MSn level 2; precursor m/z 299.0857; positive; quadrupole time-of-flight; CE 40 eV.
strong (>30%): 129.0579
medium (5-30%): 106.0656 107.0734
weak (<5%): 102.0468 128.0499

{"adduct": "[M+H]+", "formula": "C16H14N2O2S", "precursor_ion": "C16H15N2O2S+", "groups": "aniline nitrogen; sulfonamide; benzene ring; pyridine", "smiles": "c1c(S(=O)(=O)Nc2ccccc2C)ccc2ncccc12"}
